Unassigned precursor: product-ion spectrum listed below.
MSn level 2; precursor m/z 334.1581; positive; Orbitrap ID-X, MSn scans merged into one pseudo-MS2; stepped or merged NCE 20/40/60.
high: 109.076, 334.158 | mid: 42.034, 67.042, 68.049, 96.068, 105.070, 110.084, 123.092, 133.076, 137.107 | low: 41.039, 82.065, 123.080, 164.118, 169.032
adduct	[M+H]+
formula	C17H23N3O2S
smiles	Cc1ccc(S(=O)(=O)N2CCC(c3cncn3C)CC2)cc1C
